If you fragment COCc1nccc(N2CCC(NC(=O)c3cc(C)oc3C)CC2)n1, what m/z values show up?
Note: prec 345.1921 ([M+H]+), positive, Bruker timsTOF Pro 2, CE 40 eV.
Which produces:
81.034 3 C5H5O+
82.066 6 C5H8N+
123.045 100 C7H7O2+
152.082 6 C7H10N3O+
174.103 3 C10H12N3+
206.127 6 C11H16N3O+
345.193 4 C18H25N4O3+
